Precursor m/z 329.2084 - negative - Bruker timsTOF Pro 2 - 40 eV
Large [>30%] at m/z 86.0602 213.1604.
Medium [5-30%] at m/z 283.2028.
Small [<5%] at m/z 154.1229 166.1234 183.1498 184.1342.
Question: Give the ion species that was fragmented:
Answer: [M+HCOO]-
Question: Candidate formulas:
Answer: C15H28N2O3 (+0.7 ppm), C8H25FN8O2 (+6.1 ppm), C13H25FN6 (-8.0 ppm); 5 CHNOPSFCl formulas within 10 ppm
Question: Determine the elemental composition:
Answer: C15H28N2O3
Question: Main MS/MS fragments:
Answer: 283.2028 C15H27N2O3-; 213.1604 C11H21N2O2-; 86.0602 C4H8NO-
Question: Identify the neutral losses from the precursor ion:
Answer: CH2O2 (formic acid from the adduct) to 283.2028
Question: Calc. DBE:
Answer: 3
Question: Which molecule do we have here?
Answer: N-{[4-(butanamidomethyl)oxan-4-yl]methyl}butanamide
Question: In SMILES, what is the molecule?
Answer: C1COCCC1(CNC(=O)CCC)CNC(=O)CCC
